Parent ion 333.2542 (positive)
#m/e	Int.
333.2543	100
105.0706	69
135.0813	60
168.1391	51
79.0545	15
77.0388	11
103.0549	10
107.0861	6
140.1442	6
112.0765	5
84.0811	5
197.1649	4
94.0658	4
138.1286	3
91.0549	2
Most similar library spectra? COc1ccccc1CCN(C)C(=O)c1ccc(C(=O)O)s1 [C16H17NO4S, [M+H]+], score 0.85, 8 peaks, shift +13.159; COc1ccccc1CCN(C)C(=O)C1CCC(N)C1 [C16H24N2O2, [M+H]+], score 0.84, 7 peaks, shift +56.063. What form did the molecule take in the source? [M+H]+. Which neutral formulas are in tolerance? C20H32N2O2 (+1.6 ppm), C18H37O3P (-3.3 ppm), C19H37ClO2 (-3.9 ppm), C17H36N2O2S (-8.5 ppm), C18H31F3N2 (+9.0 ppm); 11 CHNOPSFCl formulas within 10 ppm. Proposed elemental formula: C20H32N2O2. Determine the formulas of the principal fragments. 168.1391 C10H18NO+, 135.0813 C9H11O+, 105.0706 C8H9+. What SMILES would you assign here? COc1ccc(C)cc1CN(C)C(=O)C1CCN(CC(C)C)CC1. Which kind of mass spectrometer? Bruker timsTOF Pro 2. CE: 20/40/60 eV combined. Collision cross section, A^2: 184.6.
